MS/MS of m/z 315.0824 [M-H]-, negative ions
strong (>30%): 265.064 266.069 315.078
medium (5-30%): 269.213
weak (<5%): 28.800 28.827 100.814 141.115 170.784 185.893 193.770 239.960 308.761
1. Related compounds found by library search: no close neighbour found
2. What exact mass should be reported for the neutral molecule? 316.0893
3. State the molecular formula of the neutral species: C13H17FN2O4S
4. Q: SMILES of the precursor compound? CNS(=O)(=O)c1cccc(C(=O)N2CC(F)CC2CO)c1
5. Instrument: Bruker timsTOF Pro 2
6. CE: 20 eV
7. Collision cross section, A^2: 184.4
